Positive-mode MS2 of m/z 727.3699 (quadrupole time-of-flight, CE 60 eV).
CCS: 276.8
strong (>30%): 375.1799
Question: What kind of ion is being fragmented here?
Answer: [2M+Na]+
Question: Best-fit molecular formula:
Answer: C20H24N4O2
Question: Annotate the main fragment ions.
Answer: 375.1799 C20H24N4NaO2+
